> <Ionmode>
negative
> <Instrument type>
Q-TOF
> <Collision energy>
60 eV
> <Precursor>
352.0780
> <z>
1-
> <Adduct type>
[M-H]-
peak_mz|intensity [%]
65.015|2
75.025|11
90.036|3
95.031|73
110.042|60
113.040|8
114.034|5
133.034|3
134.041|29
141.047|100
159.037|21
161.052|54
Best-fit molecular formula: C15H16FN3O4S. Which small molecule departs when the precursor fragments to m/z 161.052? C6H9NO4S. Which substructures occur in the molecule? carboxylic acid, sulfonamide, benzene ring, piperidine, pyrazole, aryl fluoride. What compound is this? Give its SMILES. O=C(O)C1CCCCN1S(=O)(=O)c1cnn(-c2ccccc2F)c1.
